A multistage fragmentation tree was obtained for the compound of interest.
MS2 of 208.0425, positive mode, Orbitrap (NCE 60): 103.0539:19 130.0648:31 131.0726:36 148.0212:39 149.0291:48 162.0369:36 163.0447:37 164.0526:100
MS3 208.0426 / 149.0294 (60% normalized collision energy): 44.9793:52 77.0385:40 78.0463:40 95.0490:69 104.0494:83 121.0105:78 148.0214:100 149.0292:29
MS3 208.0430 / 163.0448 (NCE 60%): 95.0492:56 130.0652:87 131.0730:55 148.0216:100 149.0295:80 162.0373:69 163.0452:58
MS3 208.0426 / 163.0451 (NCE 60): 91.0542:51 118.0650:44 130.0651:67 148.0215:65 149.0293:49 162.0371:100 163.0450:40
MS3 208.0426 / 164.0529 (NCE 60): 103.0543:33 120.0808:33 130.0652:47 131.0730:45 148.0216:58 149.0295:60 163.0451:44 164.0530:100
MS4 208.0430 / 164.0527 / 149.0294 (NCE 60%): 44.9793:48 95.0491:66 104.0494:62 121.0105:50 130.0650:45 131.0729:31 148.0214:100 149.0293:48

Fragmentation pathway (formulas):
C10H10NO2S+, minus C2H3O2 gives C8H7NS+
C10H10NO2S+, minus CHO2 gives C9H9NS+
C10H10NO2S+, minus CHO2 gives C9H9NS+
C10H10NO2S+, minus CO2 gives C9H10NS+, minus CH3 gives C8H7NS+
- Identify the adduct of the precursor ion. [M+H]+
- Neutral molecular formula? C10H9NO2S
- Translate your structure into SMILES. Cc1ccnc2sc(C(=O)O)c(C)c12
- Best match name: 3,4-dimethylthieno[2,3-b]pyridine-2-carboxylic acid
